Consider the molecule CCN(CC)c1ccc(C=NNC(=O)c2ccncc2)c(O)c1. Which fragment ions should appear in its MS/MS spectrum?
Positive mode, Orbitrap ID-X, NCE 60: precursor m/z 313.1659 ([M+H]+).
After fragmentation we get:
80.0493 / 0.58 = C5H6N+; 118.0651 / 0.21 = C8H8N+; 121.0396 / 0.39 = C6H5N2O+; 136.1122 / 0.20 = C9H14N+; 147.0555 / 1.00 = C8H7N2O+; 163.0869 / 0.22 = C9H11N2O+; 163.1233 / 0.33 = C10H15N2+; 177.1027 / 0.42 = C10H13N2O+.
